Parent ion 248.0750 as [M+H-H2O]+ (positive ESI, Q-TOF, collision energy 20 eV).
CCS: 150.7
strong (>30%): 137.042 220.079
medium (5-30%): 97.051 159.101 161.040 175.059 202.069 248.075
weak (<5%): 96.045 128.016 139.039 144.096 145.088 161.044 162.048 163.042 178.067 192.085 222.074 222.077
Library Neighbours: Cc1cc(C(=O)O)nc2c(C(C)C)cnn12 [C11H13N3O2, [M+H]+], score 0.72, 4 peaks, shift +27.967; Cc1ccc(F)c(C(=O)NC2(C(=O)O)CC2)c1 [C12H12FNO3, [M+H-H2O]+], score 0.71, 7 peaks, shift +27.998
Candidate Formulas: C10H16FNO4S (-0.4 ppm), C7H14F3NO6 (+3.6 ppm), C13H15NO3S (+3.9 ppm), C6H15F3N3O3P (-7.6 ppm), C10H13F2NO5 (+8.0 ppm); 22 CHNOPSFCl formulas within 10 ppm
Formula: C13H15NO3S
Smiles: Cc1ccccc1SCC(=O)NC1(C(=O)O)CC1
